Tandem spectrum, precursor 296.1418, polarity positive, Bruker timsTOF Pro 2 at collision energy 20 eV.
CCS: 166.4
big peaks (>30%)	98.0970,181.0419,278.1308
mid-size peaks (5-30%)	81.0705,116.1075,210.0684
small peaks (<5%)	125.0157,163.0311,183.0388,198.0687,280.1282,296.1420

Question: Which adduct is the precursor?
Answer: [M+H]+
Question: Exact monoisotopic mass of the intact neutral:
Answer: 295.1339
Question: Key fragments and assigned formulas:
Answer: 278.1308 C16H21ClNO+; 181.0419 C10H10ClO+; 98.0970 C6H12N+
Question: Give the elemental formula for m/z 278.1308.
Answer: C16H21ClNO+
Question: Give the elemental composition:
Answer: C16H22ClNO2
Question: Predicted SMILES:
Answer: C(CCc1ccc(Cl)cc1)C(=O)NCC1CCCC1O
